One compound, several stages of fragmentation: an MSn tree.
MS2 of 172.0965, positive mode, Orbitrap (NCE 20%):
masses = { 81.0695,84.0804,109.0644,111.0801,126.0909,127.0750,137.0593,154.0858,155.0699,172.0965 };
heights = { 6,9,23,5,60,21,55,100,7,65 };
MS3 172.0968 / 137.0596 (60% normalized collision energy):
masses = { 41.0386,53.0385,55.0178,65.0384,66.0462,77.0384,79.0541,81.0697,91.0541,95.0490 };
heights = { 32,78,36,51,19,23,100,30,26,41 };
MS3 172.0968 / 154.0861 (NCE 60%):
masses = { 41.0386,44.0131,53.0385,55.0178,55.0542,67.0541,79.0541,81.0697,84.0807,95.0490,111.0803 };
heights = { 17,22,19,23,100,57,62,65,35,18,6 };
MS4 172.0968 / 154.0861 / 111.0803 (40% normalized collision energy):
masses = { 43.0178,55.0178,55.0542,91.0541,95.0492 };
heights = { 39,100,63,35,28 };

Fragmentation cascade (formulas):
C8H14NO3+, minus H5NO gives C8H9O2+
C8H14NO3+, minus H2O gives C8H12NO2+, minus CHNO gives C7H11O+
1. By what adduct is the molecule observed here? [M+H]+
2. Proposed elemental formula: C8H13NO3
3. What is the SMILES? CC1(CCC(=O)O)CCC(=O)N1
